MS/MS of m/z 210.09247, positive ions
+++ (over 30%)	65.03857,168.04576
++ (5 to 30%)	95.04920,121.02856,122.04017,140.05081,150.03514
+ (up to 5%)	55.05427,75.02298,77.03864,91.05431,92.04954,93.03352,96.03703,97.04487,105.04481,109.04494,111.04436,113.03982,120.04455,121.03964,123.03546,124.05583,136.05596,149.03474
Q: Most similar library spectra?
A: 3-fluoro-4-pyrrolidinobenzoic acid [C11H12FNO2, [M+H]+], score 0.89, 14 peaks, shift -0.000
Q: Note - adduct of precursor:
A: [M+H]+
Q: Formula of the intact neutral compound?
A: C11H12FNO2
Q: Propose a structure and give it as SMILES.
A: O=C(O)c1ccc(F)c(N2CCCC2)c1
Q: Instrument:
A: Orbitrap ID-X
Q: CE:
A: 60% (normalized)
